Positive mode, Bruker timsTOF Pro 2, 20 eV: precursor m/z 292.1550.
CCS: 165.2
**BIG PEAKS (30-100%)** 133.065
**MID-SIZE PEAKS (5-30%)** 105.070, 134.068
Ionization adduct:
[M+H]+
Monoisotopic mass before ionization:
291.1471
Which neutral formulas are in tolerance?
C16H21NO4 (+2.3 ppm), C10H22N5O3P (+5.8 ppm), C14H18FN5O (-6.2 ppm), C6H20ClF2N9 (-7.2 ppm), C13H25NO4S (-9.3 ppm); 17 CHNOPSFCl formulas within 10 ppm
MolecularFormula:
C16H21NO4
Top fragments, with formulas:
133.065 C9H9O+, 105.070 C8H9+
Please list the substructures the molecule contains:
carboxylic acid; amide; benzene ring
Structural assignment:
Cc1cccc(C(=O)N(CC(=O)O)C2CCOCC2)c1C
